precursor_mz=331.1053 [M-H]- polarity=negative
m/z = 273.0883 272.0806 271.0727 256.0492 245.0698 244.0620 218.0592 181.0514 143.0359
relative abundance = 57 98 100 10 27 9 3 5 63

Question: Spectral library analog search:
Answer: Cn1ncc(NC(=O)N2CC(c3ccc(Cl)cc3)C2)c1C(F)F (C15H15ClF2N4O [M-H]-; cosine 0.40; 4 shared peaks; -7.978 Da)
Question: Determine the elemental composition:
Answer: C16H12N8O
Question: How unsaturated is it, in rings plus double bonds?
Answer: 15
Question: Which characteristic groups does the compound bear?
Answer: benzene ring, pyridine, imidazole
Question: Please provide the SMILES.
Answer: Cc1nc2ccc(-n3c(-c4nonc4N)nc4cnccc43)cc2[nH]1
Question: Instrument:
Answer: Orbitrap ID-X
Question: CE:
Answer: 60% (normalized)
